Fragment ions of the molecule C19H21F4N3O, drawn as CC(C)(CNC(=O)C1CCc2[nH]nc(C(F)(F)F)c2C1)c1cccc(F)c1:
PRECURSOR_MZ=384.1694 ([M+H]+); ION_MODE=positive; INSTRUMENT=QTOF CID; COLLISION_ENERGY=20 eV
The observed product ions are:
# dominant [above 30% of base peak]
344.1580 [C19H20F2N3O+]; 384.1702 [C19H22F4N3O+]
# intermediate [5-30%]
168.1189; 189.0642; 364.1636 [C19H21F3N3O+]
# minor [below 5%]
109.0452 [C7H6F+]; 151.0923; 194.0732 [C9H9FN3O+]; 214.0795 [C9H10F2N3O+]; 234.0858 [C9H11F3N3O+]; 316.1631; 335.1375 [C18H18F3N2O+]
Ion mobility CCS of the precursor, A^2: 180.6
